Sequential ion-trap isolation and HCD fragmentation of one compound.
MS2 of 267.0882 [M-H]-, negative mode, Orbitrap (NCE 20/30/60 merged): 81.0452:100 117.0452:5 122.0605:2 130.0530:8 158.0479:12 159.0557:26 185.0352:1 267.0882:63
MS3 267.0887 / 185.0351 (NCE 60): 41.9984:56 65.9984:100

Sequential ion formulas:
C14H11N4O2-, minus C4H6N2 gives C10H5N2O2-
Deduce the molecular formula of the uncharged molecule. C14H12N4O2. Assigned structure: C(=O)(Nc1cccc(-c2cnco2)c1)c1cn[nH]c1C.
